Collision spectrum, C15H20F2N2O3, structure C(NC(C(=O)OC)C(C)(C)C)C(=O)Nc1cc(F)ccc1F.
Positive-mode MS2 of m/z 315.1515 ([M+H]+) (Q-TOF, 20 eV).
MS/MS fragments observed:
strong (>30%): 255.1311 [C13H17F2N2O+]
medium (5-30%): 158.1182 [C8H16NO2+] 130.1232 [C7H16NO+] 315.1524 [C15H21F2N2O3+]
weak (<5%): 98.0968 [C6H12N+] 187.0681 [C8H9F2N2O+]
CCS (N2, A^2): 175.0
